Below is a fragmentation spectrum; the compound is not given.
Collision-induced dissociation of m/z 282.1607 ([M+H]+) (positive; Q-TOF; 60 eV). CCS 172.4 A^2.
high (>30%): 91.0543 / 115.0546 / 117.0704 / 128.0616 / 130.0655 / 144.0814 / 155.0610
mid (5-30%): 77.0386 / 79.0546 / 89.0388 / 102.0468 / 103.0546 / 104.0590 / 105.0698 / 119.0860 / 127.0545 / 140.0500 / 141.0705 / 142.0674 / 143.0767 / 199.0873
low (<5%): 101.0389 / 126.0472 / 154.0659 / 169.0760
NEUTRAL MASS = 281.1528
FRAGMENTS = 155.0610 C10H7N2+, 91.0543 C7H7+, 77.0386 C6H5+
FORMULA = C17H19N3O
RDBE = 10
GROUPS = amide, benzene ring, pyrazole
SMILES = C1CC12CN(C(=O)c1cc(-c3ccc(C)cc3C)[nH]n1)C2
